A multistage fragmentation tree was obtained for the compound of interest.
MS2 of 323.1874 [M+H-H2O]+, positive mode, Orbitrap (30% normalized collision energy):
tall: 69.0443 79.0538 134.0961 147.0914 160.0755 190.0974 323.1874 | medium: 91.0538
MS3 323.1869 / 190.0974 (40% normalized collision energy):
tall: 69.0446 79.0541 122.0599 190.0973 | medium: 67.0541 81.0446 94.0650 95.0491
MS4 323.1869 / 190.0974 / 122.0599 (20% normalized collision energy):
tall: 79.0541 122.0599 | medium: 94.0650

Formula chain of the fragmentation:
C19H23N4O+, minus C9H11N gives C10H12N3O+, minus C3H4N2 gives C7H8NO+
{"formula": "C19H24N4O2", "smiles": "O=C(NC1CC(Cn2cccn2)CC1O)N1CCCc2ccccc21"}
